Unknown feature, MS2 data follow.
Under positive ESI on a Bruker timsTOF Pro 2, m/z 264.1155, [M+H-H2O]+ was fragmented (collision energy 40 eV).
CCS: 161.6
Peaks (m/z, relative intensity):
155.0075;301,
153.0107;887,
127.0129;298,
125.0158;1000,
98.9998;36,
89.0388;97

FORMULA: C15H20ClNO2
GROUPS: amide; alcohol; benzene ring; pyrrolidine; aryl chloride
SMILES: Cc1cc(Cl)cc(C(=O)N2CCCC2C(C)(C)O)c1
